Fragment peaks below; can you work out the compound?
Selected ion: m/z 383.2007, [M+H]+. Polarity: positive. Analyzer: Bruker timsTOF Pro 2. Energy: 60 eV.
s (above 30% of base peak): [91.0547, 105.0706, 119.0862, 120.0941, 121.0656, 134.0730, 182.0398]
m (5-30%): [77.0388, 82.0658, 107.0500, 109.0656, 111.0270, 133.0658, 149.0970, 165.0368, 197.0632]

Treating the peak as [M+H]+ leaves a neutral of 383.2007 - 1.0073 = 382.1934 Da.
My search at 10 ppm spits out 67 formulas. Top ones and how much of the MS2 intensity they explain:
C19H30N2O4S +2.1 ppm, 100%
C24H27FO3 -2.6 ppm, 92%
C20H23FN6O +4.4 ppm, 93%
C13H31N6O3PS +4.8 ppm, 96%
Final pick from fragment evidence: C19H30N2O4S, at +2.1 ppm, RDBE 6.
Working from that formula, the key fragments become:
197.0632 C10H13O2S+, loss of C9H18N2O2
182.0398 C9H10O2S+, loss of C10H21N2O2
149.0970 C10H13O+, loss of C9H18N2O3S
120.0941 C9H12+, loss of C10H19N2O4S
119.0862 C9H11+, loss of C10H20N2O4S
91.0547 C7H7+, loss of C12H24N2O4S; benzyl/tropylium
77.0388 C6H5+, loss of C13H26N2O4S; phenyl
Here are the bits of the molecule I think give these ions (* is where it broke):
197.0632 *c1cc(C)c(C(C)C)cc1S(*)(=O)=O
Pretty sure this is CCCOc1cc(C)c(C(C)C)cc1S(=O)(=O)N1CCC(C(N)=O)CC1 - formula checks out as C19H30N2O4S.
